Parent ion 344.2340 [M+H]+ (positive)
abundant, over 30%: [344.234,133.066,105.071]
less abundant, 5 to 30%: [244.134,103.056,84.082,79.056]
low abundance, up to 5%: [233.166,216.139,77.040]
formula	C20H29N3O2
smiles	Cc1cc(C)cc(C(=O)N2CCCC(C(=O)N3CCCC(N)C3)C2)c1
instrument	Bruker timsTOF Pro 2
collision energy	20/40/60 eV combined
ccs	187.8
